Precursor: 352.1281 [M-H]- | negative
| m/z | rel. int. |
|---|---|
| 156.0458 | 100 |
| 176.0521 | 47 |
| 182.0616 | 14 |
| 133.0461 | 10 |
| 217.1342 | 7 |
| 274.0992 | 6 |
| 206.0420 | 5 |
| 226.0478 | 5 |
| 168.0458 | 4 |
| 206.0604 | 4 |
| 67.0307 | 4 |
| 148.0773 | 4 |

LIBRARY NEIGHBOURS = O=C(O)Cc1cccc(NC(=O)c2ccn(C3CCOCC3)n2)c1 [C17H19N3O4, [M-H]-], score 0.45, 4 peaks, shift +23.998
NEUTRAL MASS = 353.1351
CANDIDATE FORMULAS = C17H18F3N3O2 (+0.8 ppm), C15H23N5OS2 (+2.8 ppm), C12H19ClF3N7 (+3.2 ppm), C15H23F3NO3P (-3.9 ppm), C13H14F3N9 (+8.4 ppm); 66 CHNOPSFCl formulas within 10 ppm
FORMULA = C17H18F3N3O2
PRECURSOR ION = C17H17F3N3O2-
FRAGMENTS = 206.0420 C11H6F2NO-; 182.0616 C12H8NO-; 176.0521 C10H7FNO-; 156.0458 C10H6NO-; 133.0461 C9H6F-
SMILES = O=C(NC1CC(O)C1n1cccn1)c1ccccc1CCC(F)(F)F
INSTRUMENT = Bruker timsTOF Pro 2
COLLISION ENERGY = 40 eV
CCS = 176.2
